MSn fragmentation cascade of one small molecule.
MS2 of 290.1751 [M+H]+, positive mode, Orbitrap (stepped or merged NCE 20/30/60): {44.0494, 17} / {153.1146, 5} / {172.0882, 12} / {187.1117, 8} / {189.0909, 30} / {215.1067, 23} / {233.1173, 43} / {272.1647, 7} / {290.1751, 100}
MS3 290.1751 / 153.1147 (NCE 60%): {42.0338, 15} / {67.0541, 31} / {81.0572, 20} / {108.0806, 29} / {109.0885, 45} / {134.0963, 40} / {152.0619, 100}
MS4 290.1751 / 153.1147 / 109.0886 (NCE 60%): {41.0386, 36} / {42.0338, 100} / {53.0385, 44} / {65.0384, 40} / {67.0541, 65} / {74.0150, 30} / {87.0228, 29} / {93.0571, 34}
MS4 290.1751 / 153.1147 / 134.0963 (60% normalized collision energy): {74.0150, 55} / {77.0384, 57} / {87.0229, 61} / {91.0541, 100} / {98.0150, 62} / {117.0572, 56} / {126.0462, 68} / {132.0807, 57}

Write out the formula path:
C17H24NO3+, minus C8H9O2 gives C9H15NO+, minus C2H4O gives C7H11N+
C17H24NO3+, minus C8H9O2 gives C9H15NO+, minus H3O gives C9H12N+
Which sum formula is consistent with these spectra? C17H23NO3
Predicted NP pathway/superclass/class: Alkaloids / Tyrosine alkaloids / Amarylidaceae alkaloids
Structural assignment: COc1ccc2c3c1OC1CC(O)CCC31CCN(C)C2
Q: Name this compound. Lycoramine
